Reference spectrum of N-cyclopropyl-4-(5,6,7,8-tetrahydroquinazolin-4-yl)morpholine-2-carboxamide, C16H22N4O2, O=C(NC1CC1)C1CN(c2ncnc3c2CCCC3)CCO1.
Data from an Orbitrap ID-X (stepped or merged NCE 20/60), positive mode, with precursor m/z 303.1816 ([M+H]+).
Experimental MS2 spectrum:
strong (>30%): 303.1812 [C16H23N4O2+]
medium (5-30%): 148.0867 [C8H10N3+] 162.1024 [C9H12N3+] 176.1181 [C10H14N3+] 218.1288 [C12H16N3O+]
weak (<5%): 149.1073 176.0819 [C9H10N3O+] 190.1338 [C11H16N3+]
